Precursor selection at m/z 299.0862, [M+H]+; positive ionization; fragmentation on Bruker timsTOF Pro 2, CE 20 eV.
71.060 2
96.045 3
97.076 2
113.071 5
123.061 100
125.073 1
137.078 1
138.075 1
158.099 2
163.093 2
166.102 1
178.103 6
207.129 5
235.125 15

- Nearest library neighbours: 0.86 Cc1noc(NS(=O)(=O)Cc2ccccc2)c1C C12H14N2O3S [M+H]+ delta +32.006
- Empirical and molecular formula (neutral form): C13H15FN2O3S
- Note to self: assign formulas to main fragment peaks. 123.061 C8H8F+, 113.071 C5H9N2O+
- Propose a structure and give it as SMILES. Cc1ccc(CS(=O)(=O)Nc2onc(C)c2C)c(F)c1
